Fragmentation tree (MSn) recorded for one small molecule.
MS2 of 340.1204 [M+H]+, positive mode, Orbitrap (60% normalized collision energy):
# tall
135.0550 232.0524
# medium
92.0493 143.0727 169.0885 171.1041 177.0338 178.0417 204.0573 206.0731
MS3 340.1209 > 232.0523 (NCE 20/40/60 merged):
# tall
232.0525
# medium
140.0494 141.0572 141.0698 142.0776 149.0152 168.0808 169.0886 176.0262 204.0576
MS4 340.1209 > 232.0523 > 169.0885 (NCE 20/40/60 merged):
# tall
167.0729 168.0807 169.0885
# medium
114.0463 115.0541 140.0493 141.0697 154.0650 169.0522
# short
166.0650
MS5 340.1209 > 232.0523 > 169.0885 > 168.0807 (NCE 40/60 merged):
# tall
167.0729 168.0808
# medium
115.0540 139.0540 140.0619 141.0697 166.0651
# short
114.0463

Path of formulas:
C19H19ClN3O+ -(C6H8N2)-> C13H11ClNO+ -(CClO)-> C12H11N+ -(H)-> C12H10N+
- Identify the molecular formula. C19H18ClN3O
- Compound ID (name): 4-(4-CHLOROPHENYL)-1-ETHYL-N-[(PYRIDIN-3-YL)METHYL]-1H-PYRROLE-2-CARBOXAMIDE
- Report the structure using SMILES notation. CCn1cc(-c2ccc(Cl)cc2)cc1C(=O)NCc1cccnc1
